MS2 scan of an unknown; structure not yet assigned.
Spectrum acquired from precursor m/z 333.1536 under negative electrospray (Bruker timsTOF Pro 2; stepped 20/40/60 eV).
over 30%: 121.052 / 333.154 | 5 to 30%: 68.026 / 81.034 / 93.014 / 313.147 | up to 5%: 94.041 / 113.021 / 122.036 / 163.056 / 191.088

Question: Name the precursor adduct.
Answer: [M-H]-
Question: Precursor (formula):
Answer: C17H19F2N4O-
Question: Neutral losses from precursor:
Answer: FH (hydrogen fluoride) to 313.147
Question: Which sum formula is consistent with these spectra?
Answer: C17H20F2N4O
Question: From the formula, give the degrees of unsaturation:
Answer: 9
Question: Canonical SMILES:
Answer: Fc1ccc(C2(NC(=O)CCc3nnc[nH]3)CCCCC2)c(F)c1
Question: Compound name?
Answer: N-[1-(2,4-difluorophenyl)cyclohexyl]-3-(4H-1,2,4-triazol-3-yl)propanamide
